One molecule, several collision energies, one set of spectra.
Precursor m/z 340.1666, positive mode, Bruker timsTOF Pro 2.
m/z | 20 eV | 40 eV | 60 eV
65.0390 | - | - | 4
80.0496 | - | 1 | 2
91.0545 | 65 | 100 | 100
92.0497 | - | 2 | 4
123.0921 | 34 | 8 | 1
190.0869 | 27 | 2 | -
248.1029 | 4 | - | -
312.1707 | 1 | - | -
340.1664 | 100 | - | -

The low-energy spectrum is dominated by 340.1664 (C19H22N3O3+), the high-energy spectrum by 91.0545 (C7H7+).
What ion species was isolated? [M+H]+. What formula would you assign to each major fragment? 190.0869 C11H12NO2+, 123.0921 C7H11N2+, 91.0545 C7H7+. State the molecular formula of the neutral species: C19H21N3O3. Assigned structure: CN(Cc1ccccn1)C(=O)C1COCC(=O)N1Cc1ccccc1.
